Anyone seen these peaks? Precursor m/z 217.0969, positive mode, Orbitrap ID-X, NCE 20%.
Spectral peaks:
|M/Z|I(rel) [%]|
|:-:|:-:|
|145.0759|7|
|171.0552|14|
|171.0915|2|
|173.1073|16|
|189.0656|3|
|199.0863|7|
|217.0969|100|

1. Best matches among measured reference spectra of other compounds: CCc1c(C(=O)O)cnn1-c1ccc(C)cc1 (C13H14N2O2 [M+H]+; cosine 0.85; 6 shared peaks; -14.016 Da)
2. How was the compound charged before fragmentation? [M+H]+
3. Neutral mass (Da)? 216.0899
4. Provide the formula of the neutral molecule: C12H12N2O2
5. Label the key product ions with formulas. 199.0863 C12H11N2O+; 189.0656 C10H9N2O2+; 173.1073 C11H13N2+; 171.0552 C10H7N2O+; 145.0759 C9H9N2+
6. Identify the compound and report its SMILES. CCn1ncc(C(=O)O)c1-c1ccccc1
